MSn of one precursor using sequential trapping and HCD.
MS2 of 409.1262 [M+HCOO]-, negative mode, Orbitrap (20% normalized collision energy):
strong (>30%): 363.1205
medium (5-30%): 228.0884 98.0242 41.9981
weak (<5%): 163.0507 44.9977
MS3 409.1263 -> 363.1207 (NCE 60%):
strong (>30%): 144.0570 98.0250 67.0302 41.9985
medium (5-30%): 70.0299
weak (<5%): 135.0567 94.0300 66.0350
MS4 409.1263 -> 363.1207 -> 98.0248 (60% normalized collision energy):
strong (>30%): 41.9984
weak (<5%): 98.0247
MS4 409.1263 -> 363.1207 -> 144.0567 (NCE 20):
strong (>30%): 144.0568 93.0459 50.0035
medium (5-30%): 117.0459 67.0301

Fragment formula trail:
C19H17N6O5- -(CH2O2)-> C18H15N6O3- -(C10H9N3O3)-> C8H6N3-
1. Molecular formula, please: C18H16N6O3
2. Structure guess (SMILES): c1nccn1-c1cc(CNC(=O)CCc2nc(-c3ccco3)no2)ccn1
